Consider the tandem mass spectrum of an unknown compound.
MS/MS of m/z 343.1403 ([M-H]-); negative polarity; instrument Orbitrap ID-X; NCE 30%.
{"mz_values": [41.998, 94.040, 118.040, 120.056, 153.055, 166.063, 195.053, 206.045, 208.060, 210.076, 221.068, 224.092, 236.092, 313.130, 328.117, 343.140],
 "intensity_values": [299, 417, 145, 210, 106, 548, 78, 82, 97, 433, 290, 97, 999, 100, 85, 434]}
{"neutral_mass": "344.1485", "fragments": "236.092 C12H14NO4-, 210.076 C10H12NO4-, 120.056 C6H6N3-, 94.040 C4H4N3-, 41.998 CNO-", "diagnostic_ions": "41.998 = cyanate", "formula": "C17H20N4O4", "rdbe": "10", "smiles": "COc1cc(C(=O)NC2CN(c3cnccn3)C2)cc(OC)c1OC", "name": "3,4,5-trimethoxy-N-[1-(pyrazin-2-yl)azetidin-3-yl]benzamide"}
